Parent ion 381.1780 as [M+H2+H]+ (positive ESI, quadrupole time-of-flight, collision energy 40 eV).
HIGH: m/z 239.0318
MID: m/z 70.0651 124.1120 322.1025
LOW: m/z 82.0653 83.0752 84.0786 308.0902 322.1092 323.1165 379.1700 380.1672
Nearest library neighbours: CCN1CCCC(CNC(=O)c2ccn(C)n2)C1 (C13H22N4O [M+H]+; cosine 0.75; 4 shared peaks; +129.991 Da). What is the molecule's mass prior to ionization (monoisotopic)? 378.1555. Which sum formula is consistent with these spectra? C20H21F3N2O2. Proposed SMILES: O=C(NC1CCN(C2CC2)CC1)c1ccc(-c2cccc(C(F)(F)F)c2)o1. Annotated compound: N-(1-cyclopropylpiperidin-4-yl)-5-[3-(trifluoromethyl)phenyl]furan-2-carboxamide.
